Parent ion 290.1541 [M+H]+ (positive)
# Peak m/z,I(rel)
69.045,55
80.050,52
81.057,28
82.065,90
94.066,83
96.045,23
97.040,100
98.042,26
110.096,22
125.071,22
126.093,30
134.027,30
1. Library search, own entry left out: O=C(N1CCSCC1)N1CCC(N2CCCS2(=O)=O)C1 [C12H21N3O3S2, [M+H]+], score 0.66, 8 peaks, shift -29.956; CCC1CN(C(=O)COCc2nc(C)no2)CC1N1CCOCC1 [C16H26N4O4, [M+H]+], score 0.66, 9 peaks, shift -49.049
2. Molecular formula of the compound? C12H23N3O3S
3. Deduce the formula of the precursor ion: C12H24N3O3S+
4. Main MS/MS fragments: 97.040 C4H5N2O+, 94.066 C6H8N+, 82.065 C5H8N+
5. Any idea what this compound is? 3-(1,1-dioxo-1lambda6,2-thiazolidin-2-yl)-N-methyl-N-(propan-2-yl)pyrrolidine-1-carboxamide
6. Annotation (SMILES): CC(C)N(C)C(=O)N1CCC(N2CCCS2(=O)=O)C1
7. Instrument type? Bruker timsTOF Pro 2
8. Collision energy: 60 eV
9. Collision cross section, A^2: 158.7
